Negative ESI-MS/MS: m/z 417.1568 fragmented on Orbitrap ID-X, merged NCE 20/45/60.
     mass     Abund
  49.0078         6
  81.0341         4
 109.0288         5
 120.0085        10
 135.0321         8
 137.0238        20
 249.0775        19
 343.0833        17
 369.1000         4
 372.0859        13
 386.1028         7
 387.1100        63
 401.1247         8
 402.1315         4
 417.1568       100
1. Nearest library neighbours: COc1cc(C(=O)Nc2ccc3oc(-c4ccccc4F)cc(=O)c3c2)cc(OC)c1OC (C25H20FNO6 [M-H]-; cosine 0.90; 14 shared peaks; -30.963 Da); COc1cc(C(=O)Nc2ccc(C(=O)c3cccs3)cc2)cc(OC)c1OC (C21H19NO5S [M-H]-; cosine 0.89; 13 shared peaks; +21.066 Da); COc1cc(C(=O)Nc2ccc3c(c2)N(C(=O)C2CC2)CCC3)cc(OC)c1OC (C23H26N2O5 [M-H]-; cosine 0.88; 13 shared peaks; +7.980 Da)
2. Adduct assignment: [M-H]-
3. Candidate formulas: C23H22N4O4 (-0.1 ppm), C20H23FN4O5 (-2.8 ppm), C11H25F2N8O5P (-3.1 ppm), C26H21F3N2 (-3.8 ppm); 80 CHNOPSFCl formulas within 5 ppm
4. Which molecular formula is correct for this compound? C23H22N4O4
5. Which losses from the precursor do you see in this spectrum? CH3 (a methyl radical) to 402.1315
6. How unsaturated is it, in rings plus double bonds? 15
7. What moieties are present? amide; methoxy; benzene ring; imidazole; pyrimidine
8. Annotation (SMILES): O(C)c1cc(C(=O)Nc2ccc(-c3cn4ccc(C)nc4n3)cc2)cc(OC)c1OC
9. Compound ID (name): 3,4,5-trimethoxy-N-(4-(7-methylimidazo[1,2-a]pyrimidin-2-yl)phenyl)benzamide
